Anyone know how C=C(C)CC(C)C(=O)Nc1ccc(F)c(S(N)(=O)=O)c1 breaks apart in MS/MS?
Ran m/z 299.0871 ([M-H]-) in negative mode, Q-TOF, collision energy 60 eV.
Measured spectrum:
strong (>30%): 77.9657 [NO2S-] 79.9813 [H2NO2S-] 136.0206 [C7H3FNO-]
medium (5-30%): 78.9730 [HNO2S-] 116.0142 [C7H2NO-] 63.9629 [O2S-] 104.0384 109.0330 125.0522 149.0275 61.9704 [NOS-] 163.0417
CCS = 170.1
